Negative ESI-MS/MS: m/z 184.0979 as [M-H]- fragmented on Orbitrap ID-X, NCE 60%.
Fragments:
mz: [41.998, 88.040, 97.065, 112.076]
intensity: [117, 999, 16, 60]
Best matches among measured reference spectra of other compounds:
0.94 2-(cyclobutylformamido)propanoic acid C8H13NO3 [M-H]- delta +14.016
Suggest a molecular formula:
C9H15NO3
Key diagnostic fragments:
41.998 = cyanate
IHD?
3
Molecular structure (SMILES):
CC(NC(=O)C1CCCC1)C(=O)O
What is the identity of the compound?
2-(cyclopentylformamido)propanoic acid
